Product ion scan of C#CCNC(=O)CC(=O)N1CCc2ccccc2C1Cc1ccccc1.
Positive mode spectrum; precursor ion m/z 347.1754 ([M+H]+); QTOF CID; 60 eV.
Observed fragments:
+++ [above 30% of base peak]:
91.0546 [C7H7+], 129.0702 [C10H9+]
++ [5-30%]:
128.0625 [C10H8+], 132.0810 [C9H10N+], 178.0784 [C14H10+], 127.0547 [C10H7+], 105.0702 [C8H9+], 192.0929 [C15H12+], 191.0861 [C15H11+]
+ [below 5%]:
131.0731 [C9H9N+], 103.0547 [C8H7+], 115.0542 [C9H7+], 77.0389 [C6H5+], 232.1120 [C17H14N+], 205.1009 [C16H13+], 65.0389
CCS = 179.7
